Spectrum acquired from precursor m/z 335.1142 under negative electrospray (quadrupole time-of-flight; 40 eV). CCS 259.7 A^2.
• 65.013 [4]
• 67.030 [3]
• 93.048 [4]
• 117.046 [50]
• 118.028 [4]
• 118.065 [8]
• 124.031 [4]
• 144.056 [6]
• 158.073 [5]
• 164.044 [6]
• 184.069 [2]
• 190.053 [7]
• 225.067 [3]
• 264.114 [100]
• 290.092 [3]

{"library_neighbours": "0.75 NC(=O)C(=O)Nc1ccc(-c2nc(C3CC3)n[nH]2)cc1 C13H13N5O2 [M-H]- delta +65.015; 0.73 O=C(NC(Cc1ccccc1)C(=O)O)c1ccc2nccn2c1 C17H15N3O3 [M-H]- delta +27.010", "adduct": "[M-H]-", "neutral_mass": "336.1222", "candidate_formulas": "C18H16N4O3 (-2.3 ppm), C15H22F2O4S (+2.3 ppm), C14H12N10O (+5.7 ppm), C15H19F3O5 (+9.0 ppm); 70 CHNOPSFCl formulas within 10 ppm", "formula": "C18H16N4O3", "smiles": "O=C(O)CCc1ccc(NC(=O)c2cc(-n3cccn3)ccn2)cc1"}
